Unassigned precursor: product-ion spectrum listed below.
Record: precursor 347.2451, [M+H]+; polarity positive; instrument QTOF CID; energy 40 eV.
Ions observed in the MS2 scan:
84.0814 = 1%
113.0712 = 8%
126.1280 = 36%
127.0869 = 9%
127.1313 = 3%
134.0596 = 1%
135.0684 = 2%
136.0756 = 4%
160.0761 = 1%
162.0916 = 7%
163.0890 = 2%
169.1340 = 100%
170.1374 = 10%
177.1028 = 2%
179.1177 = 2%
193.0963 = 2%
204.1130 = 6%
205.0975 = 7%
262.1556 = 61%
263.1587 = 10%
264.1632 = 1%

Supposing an [M+H]+ ion, M works out to 347.2451 - 1.0073 = 346.2378 Da.
Entry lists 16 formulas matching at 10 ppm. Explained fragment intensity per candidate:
C17H35N2O3P -2.0 ppm, 56%
C18H35ClN2O2 -2.5 ppm, 57%
C19H30N4O2 +2.7 ppm, 85%
C12H27FN10O +7.2 ppm, 61%
The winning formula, C19H30N4O2, shows a +2.7 ppm deviation and RDBE 7.
Annotated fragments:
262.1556 C14H20N3O2+, loss of piperidine (C5H11N)
169.1340 C9H17N2O+, loss of C10H14N2O
127.0869 C6H11N2O+, loss of C13H20N2O
126.1280 C8H16N+, loss of C11H15N3O2
113.0712 C5H9N2O+, loss of C14H22N2O
Putative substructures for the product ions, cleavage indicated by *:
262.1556 *CC(C)NC(=O)N1CCN(c2cccc(O)c2)CC1
169.1340 *C(=O)NC(C)CN1CCCCC1
126.1280 *C(C)CN1CCCCC1
113.0712 *C(=O)N1CCN(*)CC1
Everything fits 4-(3-hydroxyphenyl)-N-[1-(piperidin-1-yl)propan-2-yl]piperazine-1-carboxamide, C19H30N4O2, SMILES CC(CN1CCCCC1)NC(=O)N1CCN(c2cccc(O)c2)CC1.
